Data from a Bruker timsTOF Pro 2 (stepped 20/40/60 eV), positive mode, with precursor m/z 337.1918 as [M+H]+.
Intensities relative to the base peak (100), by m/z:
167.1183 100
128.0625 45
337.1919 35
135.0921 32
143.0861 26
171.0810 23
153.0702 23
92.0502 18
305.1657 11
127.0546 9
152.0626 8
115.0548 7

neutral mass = 336.1838
precursor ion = C21H25N2O2+
formula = C21H24N2O2
rdbe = 11
smiles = COCCN(Cc1ccccn1)C(=O)C1CC12CCc1ccccc12
name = N-(2-methoxyethyl)-N-[(pyridin-2-yl)methyl]-2',3'-dihydrospiro[cyclopropane-1,1'-indene]-3-carboxamide
